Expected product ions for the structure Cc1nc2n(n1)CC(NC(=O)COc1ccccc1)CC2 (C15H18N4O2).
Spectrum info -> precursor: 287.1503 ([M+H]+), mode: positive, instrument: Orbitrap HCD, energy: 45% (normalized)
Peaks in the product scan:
56.0492 37; 68.0492 34; 79.0539 39; 95.0602 38; 96.0442 25; 97.0632 224; 98.0598 84; 107.0490 99; 110.0711 253; 134.0712 227; 135.0790 171; 136.0869 999; 151.0978 346; 154.0976 30; 165.1137 34; 287.1516 62
